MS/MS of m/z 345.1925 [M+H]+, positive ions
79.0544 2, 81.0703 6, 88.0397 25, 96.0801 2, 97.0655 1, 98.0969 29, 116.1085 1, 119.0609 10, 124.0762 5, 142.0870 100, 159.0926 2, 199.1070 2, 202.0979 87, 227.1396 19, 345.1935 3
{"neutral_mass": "344.1848", "formula": "C18H24N4O3", "fragments": "227.1396 C11H19N2O3+; 202.0979 C11H12N3O+; 142.0870 C7H12NO2+; 98.0969 C6H12N+; 88.0397 C3H6NO2+", "smiles": "O=C(NCCCn1cnc2ccccc21)C(=O)N1CCCC(CO)C1", "instrument": "Bruker timsTOF Pro 2", "collision_energy": "40 eV", "ccs": "174.0"}
